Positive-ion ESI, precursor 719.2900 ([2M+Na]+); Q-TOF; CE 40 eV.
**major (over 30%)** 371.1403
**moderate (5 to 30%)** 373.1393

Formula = C18H24N2O3S
Fragments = 371.1403 C18H24N2NaO3S+
